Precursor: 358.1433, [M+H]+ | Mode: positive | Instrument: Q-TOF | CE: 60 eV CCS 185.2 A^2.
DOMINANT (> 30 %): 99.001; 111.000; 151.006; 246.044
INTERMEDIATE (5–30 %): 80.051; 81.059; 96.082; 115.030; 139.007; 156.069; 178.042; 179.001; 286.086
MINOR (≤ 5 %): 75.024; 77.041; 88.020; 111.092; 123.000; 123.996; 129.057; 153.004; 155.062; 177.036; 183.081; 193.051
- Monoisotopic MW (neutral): 357.1356
- Ion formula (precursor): C18H21ClN5O+
- Which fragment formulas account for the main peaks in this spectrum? 246.044 C12H9ClN3O+; 111.000 C6H4Cl+; 96.082 C6H10N+
- Fragment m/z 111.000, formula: C6H4Cl+
- Fragment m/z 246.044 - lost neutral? C6H12N2
- Telltale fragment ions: 77.041 = phenyl
- What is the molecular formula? C18H20ClN5O
- Double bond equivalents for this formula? 11
- Key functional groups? amide; secondary amine; benzene ring; pyrrolidine; aryl chloride
- Tentative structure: O=C(c1nc(C2CC2)n(-c2ccccc2Cl)n1)N1CCC2CNCC21
